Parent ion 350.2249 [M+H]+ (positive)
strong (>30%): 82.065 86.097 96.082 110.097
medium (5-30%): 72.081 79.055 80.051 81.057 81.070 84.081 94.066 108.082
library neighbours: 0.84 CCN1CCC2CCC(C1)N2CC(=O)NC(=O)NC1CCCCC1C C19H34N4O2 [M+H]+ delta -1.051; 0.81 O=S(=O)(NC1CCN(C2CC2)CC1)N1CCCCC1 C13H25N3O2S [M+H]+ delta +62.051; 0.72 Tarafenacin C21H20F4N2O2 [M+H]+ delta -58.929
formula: C19H28FN3O2
fragments: 110.097 C7H12N+; 96.082 C6H10N+; 94.066 C6H8N+; 86.097 C5H12N+; 84.081 C5H10N+; 82.065 C5H8N+; 81.070 C6H9+; 72.081 C4H10N+
groups: amide, tertiary amine, benzene ring, pyrrolidine, aryl fluoride
smiles: CCN1CCC2CCC(C1)N2CC(=O)NCCOc1cccc(F)c1
instrument: Bruker timsTOF Pro 2
collision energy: 60 eV
ccs: 181.5
